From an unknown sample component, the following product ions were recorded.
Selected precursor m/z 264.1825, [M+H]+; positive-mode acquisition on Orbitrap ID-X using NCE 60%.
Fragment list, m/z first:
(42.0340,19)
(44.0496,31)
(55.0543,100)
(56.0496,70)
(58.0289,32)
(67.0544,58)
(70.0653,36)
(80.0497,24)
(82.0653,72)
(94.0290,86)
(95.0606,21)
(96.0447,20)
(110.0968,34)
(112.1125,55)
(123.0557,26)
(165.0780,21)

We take [M+H]+, so the intact neutral weighs 264.1825 - 1.0073 = 263.1752 Da.
Formula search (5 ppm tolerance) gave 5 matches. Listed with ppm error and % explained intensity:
C10H22FN5O2 -2.0 ppm, 72%
C13H21N5O +2.3 ppm, 100%
C11H26N3O2P -4.0 ppm, 72%
In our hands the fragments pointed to C13H21N5O: +2.3 ppm, RDBE 6.
How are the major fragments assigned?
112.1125 C7H14N+, loss of C6H8N4O
110.0968 C7H12N+, loss of C6H10N4O
82.0653 C5H8N+, loss of C8H14N4O
70.0653 C4H8N+, loss of C9H14N4O
67.0544 C5H7+, loss of C8H15N5O
56.0496 C3H6N+, loss of C10H16N4O
55.0543 C4H7+, loss of C9H15N5O
Note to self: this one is CNC(=O)c1ccc(N2CCC(CCN)CC2)nn1, C13H21N5O.
